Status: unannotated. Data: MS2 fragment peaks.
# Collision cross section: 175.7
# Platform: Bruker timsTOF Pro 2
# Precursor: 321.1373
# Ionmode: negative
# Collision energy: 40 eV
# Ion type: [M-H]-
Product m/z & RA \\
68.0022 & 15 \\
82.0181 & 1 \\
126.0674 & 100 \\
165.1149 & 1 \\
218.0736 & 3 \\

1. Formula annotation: C15H19FN4O3
2. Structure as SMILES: CN(C)Cc1nc(C(C)(C)NC(=O)c2ccc(F)cc2O)no1
